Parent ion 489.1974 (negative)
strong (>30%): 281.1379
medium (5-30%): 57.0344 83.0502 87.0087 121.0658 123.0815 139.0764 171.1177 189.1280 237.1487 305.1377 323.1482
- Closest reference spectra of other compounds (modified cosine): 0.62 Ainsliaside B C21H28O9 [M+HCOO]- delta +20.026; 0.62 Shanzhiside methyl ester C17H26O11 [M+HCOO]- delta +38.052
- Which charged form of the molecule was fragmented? [M+HCOO]-
- Anyone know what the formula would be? C21H32O10
- Parent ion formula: C22H33O12-
- Inferred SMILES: CC(C=CC1(O)C2(C)COC1(C)CC(O)C2)=CC(=O)OC1OC(CO)C(O)C(O)C1O
- Which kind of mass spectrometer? Orbitrap ID-X, MSn scans merged into one pseudo-MS2
- CE: NCE 15/20/40/60 merged
